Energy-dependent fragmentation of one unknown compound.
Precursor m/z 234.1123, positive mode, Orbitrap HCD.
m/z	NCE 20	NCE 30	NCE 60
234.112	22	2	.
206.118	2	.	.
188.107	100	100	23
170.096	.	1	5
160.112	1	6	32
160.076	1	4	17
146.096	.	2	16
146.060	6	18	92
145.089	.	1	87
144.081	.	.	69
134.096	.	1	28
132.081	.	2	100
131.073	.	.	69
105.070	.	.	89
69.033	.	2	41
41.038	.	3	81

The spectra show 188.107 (C12H14NO+) as the strongest signal at low energy, with 132.081 (C9H10N+) taking its place at high energy.
Q: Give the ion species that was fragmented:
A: [M+H]+
Q: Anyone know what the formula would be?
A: C13H15NO3
Q: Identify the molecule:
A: 1-(3,4-dimethylphenyl)-2-oxopyrrolidine-3-carboxylic acid
Q: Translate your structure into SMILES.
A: Cc1ccc(N2CCC(C(=O)O)C2=O)cc1C
